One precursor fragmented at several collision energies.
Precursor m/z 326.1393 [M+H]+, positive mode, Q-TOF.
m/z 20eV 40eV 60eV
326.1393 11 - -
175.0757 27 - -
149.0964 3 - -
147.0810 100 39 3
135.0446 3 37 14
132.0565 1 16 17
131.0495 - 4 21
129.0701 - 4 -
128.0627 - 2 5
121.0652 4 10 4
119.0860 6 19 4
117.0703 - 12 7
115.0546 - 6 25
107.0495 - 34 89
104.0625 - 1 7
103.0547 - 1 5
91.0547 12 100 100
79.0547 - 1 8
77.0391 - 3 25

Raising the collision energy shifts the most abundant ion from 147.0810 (C10H11O+) to 91.0547 (C7H7+).
Which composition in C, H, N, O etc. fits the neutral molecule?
C19H19NO4
SMILES:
COc1ccccc1C1(C(=O)NCc2ccc(C(=O)O)cc2)CC1
Assigned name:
4-({[1-(2-methoxyphenyl)cyclopropyl]formamido}methyl)benzoic acid
